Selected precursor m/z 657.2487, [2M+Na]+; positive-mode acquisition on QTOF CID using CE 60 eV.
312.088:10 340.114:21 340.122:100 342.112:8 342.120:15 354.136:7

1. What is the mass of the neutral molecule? 317.1295
2. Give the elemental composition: C17H20ClN3O
3. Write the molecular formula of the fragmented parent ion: C34H40Cl2N6NaO2+
